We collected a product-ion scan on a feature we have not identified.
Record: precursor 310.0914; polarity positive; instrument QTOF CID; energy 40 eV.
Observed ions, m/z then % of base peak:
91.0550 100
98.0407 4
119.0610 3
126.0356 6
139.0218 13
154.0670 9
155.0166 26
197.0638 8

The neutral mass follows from [M+H]+ as 310.0914 - 1.0073 = 309.0841 Da.
formula_candidates=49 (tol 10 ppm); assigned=C15H16FNO3S; error=+2.0 ppm; rdbe=8
Fragments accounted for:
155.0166 C7H7O2S+, loss of C8H10FNO
154.0670 C8H9FNO+, loss of C7H8O2S
139.0218 C7H7OS+, loss of C8H10FNO2
126.0356 C6H5FNO+, loss of C9H12O2S
98.0407 C5H5FN+, loss of C10H12O3S
Observed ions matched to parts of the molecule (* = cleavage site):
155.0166 *S(=O)(=O)c1ccc(C)cc1
154.0670 *CCCn1cc(F)ccc1=O
126.0356 *Cn1cc(F)ccc1=O
Record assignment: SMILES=Cc1ccc(S(=O)(=O)CCCn2cc(F)ccc2=O)cc1; formula=C15H16FNO3S
Closely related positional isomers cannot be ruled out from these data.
